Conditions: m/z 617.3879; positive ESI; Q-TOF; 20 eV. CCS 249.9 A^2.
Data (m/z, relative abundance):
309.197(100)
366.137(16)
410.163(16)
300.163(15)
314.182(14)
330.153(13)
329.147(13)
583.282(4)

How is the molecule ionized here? [2M+H]+
Formula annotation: C17H25FN2O2
Main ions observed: 309.197 C17H26FN2O2+
